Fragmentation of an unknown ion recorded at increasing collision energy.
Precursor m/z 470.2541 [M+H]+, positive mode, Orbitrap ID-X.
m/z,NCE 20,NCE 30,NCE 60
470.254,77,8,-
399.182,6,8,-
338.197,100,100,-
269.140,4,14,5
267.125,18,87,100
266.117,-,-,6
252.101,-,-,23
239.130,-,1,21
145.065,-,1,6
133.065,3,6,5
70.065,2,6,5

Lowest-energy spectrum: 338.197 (C19H24N5O+) on top. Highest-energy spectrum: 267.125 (C15H15N4O+) on top.
{"fragments": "338.197 C19H24N5O+, 269.140 C15H17N4O+, 267.125 C15H15N4O+, 239.130 C14H15N4+", "formula": "C28H31N5O2", "smiles": "c1(CN2CCCC2)cccc(Nc2ncc3c(n2)N(C2CCc4c(O)cccc42)C(=O)C3(C)C)c1"}
